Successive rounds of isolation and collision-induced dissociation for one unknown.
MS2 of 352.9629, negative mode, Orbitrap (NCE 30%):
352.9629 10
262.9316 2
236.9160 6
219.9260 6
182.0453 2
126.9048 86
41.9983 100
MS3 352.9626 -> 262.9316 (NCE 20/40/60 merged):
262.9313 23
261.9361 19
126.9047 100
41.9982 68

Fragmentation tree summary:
C9H10IN2O5- -(C3H6O3)-> C6H4IN2O2-
ADDUCT	[M-H]-
FORMULA	C9H11IN2O5
SMILES	O=c1[nH]c(=O)n(C2CC(O)C(CO)O2)cc1I
NAME	idoxuridine
